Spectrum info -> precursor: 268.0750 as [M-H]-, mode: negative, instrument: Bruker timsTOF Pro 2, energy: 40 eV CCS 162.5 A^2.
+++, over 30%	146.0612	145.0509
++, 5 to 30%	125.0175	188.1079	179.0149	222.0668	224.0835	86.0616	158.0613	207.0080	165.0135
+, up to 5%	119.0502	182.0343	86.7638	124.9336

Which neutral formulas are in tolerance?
C13H16ClNO3 (+1.5 ppm), C9H17FNO5P (-2.1 ppm), C12H16NO4P (+2.2 ppm), C11H15N3O3S (-4.2 ppm), C9H14F3N3OS (+4.9 ppm); 24 CHNOPSFCl formulas within 10 ppm
Suggest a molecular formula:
C13H16ClNO3
Which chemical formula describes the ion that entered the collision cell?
C13H15ClNO3-
Elucidated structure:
Cc1c(Cl)cccc1C(=O)N(CC(=O)O)C(C)C
